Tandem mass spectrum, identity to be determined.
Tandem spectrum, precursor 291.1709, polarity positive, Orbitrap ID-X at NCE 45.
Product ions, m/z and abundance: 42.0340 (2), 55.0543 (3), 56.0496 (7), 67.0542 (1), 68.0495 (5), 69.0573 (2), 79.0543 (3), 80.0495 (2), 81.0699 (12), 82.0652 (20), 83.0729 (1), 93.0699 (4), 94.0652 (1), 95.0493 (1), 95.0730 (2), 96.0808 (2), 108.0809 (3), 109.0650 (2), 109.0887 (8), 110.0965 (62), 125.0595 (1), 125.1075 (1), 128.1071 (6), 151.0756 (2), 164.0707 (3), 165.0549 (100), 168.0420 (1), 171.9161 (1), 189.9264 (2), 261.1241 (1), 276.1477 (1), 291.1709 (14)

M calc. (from [M+H]+): 291.1709 - 1.0073 = 290.1636 Da
Accurate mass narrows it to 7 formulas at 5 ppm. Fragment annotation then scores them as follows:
C9H22N8OS -0.4 ppm, 58%
C13H23FN2O4 -1.9 ppm, 58%
C16H22N2O3 +2.0 ppm, 98%
C14H24F2N2S +2.7 ppm, 92%
C11H23ClN6O +5.0 ppm, 58%
m/z 164.0707 is explained by C16H22N2O3 as C9H10NO2+; no subformula of C14H24F2N2S matches it.
Fragments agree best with C16H22N2O3, which has 7 rings plus double bonds and a +2.0 ppm error.
My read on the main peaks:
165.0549 C9H9O3+, loss of C7H14N2
110.0965 C7H12N+, loss of C9H11NO3
109.0887 C7H11N+, loss of C9H12NO3
93.0699 C7H9+, loss of C9H14N2O3
82.0652 C5H8N+, loss of C11H15NO3
81.0699 C6H9+, loss of C10H14N2O3
68.0495 C4H6N+, loss of C12H17NO3
56.0496 C3H6N+, loss of C13H17NO3
55.0543 C4H7+, loss of C12H16N2O3
Fragment-to-structure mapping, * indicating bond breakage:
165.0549 *C(=O)c1cc(OC)ccc1OC
110.0965 *C1CN2CCC1CC2
109.0887 *C1CN2CCC1CC2
82.0652 *C1CCN(*)CC1
Pretty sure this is (S)-2,5-dimethoxy-N-(quinuclidin-3-yl)benzamide, C16H22N2O3, SMILES COc1ccc(OC)c(C(=O)NC2CN3CCC2CC3)c1.
